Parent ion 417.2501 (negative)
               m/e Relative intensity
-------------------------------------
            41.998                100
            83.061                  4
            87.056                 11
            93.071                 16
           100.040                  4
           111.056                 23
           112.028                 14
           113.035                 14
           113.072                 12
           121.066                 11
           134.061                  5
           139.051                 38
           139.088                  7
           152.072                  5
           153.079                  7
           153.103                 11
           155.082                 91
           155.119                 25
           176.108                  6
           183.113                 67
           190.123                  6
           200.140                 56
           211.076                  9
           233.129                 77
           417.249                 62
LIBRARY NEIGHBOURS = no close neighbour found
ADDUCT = [M-H]-
NEUTRAL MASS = 418.2580
CANDIDATE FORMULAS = C19H38ClF3N2O2 (0.0 ppm), C22H34N4O4 (-1.5 ppm), C22H37ClF2N2O (+2.7 ppm); 27 CHNOPSFCl formulas within 5 ppm
FORMULA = C22H34N4O4
PRECURSOR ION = C22H33N4O4-
CLASS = Carboxylic acids and derivatives / Amino acids, peptides, and analogues
SMILES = O=C(C=CC=CC=CC)N(C)C(C(=O)NC(C)C(=O)N1CCCC1C(N)=O)C(C)C
INSTRUMENT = Orbitrap ID-X, MSn scans merged into one pseudo-MS2
COLLISION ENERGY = merged NCE 20/30/40/60
